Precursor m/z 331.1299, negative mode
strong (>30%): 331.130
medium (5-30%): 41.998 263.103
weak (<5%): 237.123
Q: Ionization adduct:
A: [M-H]-
Q: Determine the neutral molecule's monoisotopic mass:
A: 332.1372
Q: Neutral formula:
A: C17H20N2O5
Q: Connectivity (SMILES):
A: COc1cc(OC)cc(C(=O)NCCCNC(=O)c2ccco2)c1
Q: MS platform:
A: Orbitrap ID-X
Q: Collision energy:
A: 20% (normalized)
